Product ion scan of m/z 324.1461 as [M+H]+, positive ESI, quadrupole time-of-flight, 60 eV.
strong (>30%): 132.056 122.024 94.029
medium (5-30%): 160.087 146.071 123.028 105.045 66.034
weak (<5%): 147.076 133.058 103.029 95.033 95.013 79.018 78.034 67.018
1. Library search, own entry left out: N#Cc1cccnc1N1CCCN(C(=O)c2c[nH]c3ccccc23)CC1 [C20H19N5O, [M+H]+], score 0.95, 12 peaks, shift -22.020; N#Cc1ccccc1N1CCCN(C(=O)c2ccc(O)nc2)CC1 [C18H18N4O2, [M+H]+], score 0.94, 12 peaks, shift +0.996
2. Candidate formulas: C11H22ClF4N3O (+0.2 ppm), C17H17N5O2 (+1.9 ppm), C11H22ClN5O4 (+8.6 ppm), C14H27ClNO3P (-8.9 ppm), C15H16F3N5 (+9.4 ppm); 34 CHNOPSFCl formulas within 10 ppm
3. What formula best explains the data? C17H17N5O2
4. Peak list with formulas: 160.087 C9H10N3+, 146.071 C8H8N3+, 132.056 C7H6N3+, 122.024 C6H4NO2+, 105.045 C6H5N2+, 94.029 C5H4NO+, 66.034 C4H4N+
5. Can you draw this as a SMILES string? N1(C(=O)c2ccc(O)nc2)CCCN(c2ncccc2C#N)CC1
